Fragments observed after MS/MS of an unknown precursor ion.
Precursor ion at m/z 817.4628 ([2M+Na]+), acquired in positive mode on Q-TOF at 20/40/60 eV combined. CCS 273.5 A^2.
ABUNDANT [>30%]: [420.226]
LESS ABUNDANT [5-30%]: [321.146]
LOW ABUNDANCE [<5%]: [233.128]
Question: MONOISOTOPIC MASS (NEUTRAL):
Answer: 397.2365
Question: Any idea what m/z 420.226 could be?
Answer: C23H31N3NaO3+
Question: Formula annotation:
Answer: C23H31N3O3
Question: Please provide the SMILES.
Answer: Cc1nn(C)c(OCC2CCCCO2)c1C(=O)NCC1CC(c2ccccc2)C1
Question: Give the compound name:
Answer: 1,3-dimethyl-5-[(oxan-2-yl)methoxy]-N-[(3-phenylcyclobutyl)methyl]-1H-pyrazole-4-carboxamide
